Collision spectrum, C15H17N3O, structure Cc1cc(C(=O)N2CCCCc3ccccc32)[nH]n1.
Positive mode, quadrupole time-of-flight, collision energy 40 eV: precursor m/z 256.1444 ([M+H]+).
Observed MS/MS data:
abundant (over 30%) at m/z 109.0400 [C5H5N2O+].
less abundant (5 to 30%) at m/z 106.0657 [C7H8N+] 148.1128 [C10H14N+].
